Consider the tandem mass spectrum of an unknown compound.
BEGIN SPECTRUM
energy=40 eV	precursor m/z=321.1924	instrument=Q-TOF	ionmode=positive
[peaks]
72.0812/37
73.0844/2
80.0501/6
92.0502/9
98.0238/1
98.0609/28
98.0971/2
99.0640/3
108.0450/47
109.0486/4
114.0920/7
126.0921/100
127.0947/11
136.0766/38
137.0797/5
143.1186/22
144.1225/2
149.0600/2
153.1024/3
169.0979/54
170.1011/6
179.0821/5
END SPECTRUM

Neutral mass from [M+H]+: 321.1924 - 1.0073 = 320.1851 Da.
At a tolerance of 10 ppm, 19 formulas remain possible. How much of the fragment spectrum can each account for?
C16H24N4O3 +0.9 ppm, 94%
C9H24N10OS -1.3 ppm, 94%
C13H25FN4O4 -2.7 ppm, 94%
C10H25N8O2P +4.1 ppm, 93%
Parsimony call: C16H24N4O3 (+0.9 ppm, RDBE 7) beats C9H24N10OS, which covers the fragments equally but needs more heteroatom kinds.
Annotated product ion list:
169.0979 C8H13N2O2+, loss of C8H12N2O
143.1186 C7H15N2O+, loss of C9H10N2O2
136.0766 C8H10NO+, loss of C8H15N3O2
126.0921 C7H12NO+, loss of C9H13N3O2
108.0450 C6H6NO+, loss of C10H19N3O2
98.0609 C5H8NO+, loss of C11H17N3O2
72.0812 C4H10N+, loss of C12H15N3O3
Bond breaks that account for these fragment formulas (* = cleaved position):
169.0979 *C(=O)NCCC(=O)N1CCCC1
143.1186 *NCCC(=O)N1CCCC1
136.0766 *Cc1cccnc1OCC
126.0921 *CCC(=O)N1CCCC1
What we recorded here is 1-[(2-ethoxypyridin-3-yl)methyl]-3-[3-oxo-3-(pyrrolidin-1-yl)propyl]urea, with formula C16H24N4O3 and SMILES CCOc1ncccc1CNC(=O)NCCC(=O)N1CCCC1.
